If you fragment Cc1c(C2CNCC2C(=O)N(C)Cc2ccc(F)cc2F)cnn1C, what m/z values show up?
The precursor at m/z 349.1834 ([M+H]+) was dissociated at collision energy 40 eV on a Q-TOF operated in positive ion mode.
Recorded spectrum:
m/z 96.045 : 8 = C5H6NO+, 109.077 : 100 = C6H9N2+, 121.076 : 12 = C7H9N2+, 123.092 : 15 = C7H11N2+, 127.036 : 68 = C7H5F2+, 135.092 : 11 = C8H11N2+, 138.103 : 39, 150.103 : 53, 163.087 : 26 = C9H11N2O+, 192.114 : 16 = C10H14N3O+
